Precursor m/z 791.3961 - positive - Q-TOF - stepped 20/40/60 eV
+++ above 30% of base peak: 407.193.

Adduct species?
[2M+Na]+
Neutral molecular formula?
C20H27F3N2O2
Ring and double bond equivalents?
7
